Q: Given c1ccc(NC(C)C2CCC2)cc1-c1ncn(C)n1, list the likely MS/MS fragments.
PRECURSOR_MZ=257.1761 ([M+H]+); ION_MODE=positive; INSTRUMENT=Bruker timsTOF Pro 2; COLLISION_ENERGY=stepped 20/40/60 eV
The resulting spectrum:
| m/z | rel. int. | ion |
|---|---|---|
| 83.0856 | 3 | C6H11+ |
| 92.0498 | 4 | C6H6N+ |
| 119.0606 | 6 |  |
| 133.0655 | 2 |  |
| 134.0716 | 6 |  |
| 158.0719 | 4 | C9H8N3+ |
| 160.0750 | 2 | C8H8N4+ |
| 175.0983 | 100 | C9H11N4+ |
CCS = 165.8
